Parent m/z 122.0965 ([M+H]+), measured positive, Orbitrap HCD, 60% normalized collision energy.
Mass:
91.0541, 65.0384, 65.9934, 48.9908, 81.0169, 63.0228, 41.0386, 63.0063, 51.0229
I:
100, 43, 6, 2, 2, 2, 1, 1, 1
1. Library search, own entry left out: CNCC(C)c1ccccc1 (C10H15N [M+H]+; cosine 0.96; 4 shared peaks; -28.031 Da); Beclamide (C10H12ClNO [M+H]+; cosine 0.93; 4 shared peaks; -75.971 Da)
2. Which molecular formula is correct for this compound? C8H11N
3. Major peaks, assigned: 91.0541 C7H7+
4. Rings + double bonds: 4
5. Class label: Phenylmethylamines
6. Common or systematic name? N-methylbenzylamine
7. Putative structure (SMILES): CNCc1ccccc1
